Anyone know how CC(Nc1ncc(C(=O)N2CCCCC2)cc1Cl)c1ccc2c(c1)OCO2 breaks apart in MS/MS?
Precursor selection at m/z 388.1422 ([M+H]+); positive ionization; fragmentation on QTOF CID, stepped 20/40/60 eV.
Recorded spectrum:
> mass = 388.143 | h = 8 | id = C20H23ClN3O3+
> mass = 266.106 | h = 3 | id = C13H17ClN3O+
> mass = 240.091 | h = 16 | id = C11H15ClN3O+
> mass = 157.017 | h = 3 | id = C6H6ClN2O+
> mass = 149.060 | h = 100 | id = C9H9O2+
> mass = 119.049 | h = 24 | id = C8H7O+
> mass = 91.054 | h = 25 | id = C7H7+
> mass = 84.081 | h = 2 | id = C5H10N+
